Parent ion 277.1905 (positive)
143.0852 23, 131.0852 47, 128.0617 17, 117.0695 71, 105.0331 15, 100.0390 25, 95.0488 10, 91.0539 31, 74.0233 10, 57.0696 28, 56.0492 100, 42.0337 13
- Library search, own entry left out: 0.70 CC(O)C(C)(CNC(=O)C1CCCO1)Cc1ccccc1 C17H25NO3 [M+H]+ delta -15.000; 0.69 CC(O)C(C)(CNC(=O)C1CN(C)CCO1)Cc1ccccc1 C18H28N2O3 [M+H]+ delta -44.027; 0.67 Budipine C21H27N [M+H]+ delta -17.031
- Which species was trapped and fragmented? [M+H]+
- Theoretical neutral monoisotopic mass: 276.1838
- What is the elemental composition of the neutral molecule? C16H24N2O2
- MS2 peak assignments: 143.0852 C11H11+; 131.0852 C10H11+; 128.0617 C10H8+; 117.0695 C9H9+; 100.0390 C4H6NO2+; 91.0539 C7H7+; 57.0696 C4H9+; 56.0492 C3H6N+
- RDB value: 6
- Predicted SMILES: CC(C)(C)OC(=O)N1CCC(N)(c2ccccc2)CC1
- Which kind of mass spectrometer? Orbitrap ID-X
- Which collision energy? 60% (normalized)
